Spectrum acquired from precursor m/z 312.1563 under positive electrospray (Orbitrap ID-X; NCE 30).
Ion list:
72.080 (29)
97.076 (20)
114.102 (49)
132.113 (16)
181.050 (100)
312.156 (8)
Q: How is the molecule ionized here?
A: [M+H]+
Q: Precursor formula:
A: C14H22N3O5+
Q: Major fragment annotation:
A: 181.050 C9H9O4+, 132.113 C5H14N3O+, 114.102 C5H12N3+, 97.076 C5H9N2+
Q: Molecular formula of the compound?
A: C14H21N3O5
Q: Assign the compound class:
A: Benzenoids > Benzene and substituted derivatives > Benzoic acids and derivatives
Q: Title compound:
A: Leonurine
Q: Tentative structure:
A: COc1cc(C(=O)OCCCCN=C(N)N)cc(OC)c1O
Q: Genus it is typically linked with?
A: Leonurus
